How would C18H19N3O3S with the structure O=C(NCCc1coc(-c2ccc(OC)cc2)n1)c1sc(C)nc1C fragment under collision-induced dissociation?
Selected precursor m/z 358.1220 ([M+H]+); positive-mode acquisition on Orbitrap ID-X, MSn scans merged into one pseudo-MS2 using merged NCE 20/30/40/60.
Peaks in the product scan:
medium [5-30%]: 41.0386; 44.9794; 63.0229 [C5H3+]; 69.0335; 70.9950; 77.0386 [C6H5+]; 92.0257 [C6H4O+]; 112.0215 [C5H6NS+]; 119.0366; 140.0165 [C6H6NOS+]; 174.0915 [C11H12NO+]; 245.0923 [C13H13N2O3+]; 358.1220 [C18H20N3O3S+]
strong [30-100%]: 91.0416; 134.0601 [C8H8NO+]; 202.0865 [C12H12NO2+]
